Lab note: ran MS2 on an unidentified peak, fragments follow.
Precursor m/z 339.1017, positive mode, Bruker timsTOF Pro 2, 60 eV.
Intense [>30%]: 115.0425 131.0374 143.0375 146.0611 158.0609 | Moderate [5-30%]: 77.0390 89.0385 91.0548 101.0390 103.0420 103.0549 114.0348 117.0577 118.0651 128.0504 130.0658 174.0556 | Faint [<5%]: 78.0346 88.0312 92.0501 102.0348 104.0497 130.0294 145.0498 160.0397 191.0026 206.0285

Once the [M+H]+ adduct is accounted for, M = 339.1017 - 1.0073 = 338.0944 Da.
formula_candidates=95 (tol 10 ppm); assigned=C15H18N2O5S; error=+2.3 ppm; rdbe=8
Diagnostic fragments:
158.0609 C10H8NO+, loss of C5H11NO4S
146.0611 C9H8NO+, loss of C6H11NO4S
128.0504 C9H6N+, loss of C6H13NO5S
117.0577 C8H7N+, loss of C7H12NO5S
115.0425 C8H5N+, loss of C7H14NO5S
Substructures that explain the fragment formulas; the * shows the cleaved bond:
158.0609 *c1ccc(OC)c2cccnc12
146.0611 *Oc1ccc(*)c2ncccc12
128.0504 *c1ccc(*)c2ncccc12
Compound: CCCC(NS(=O)(=O)c1ccc(OC)c2cccnc12)C(=O)O; Formula: C15H18N2O5S
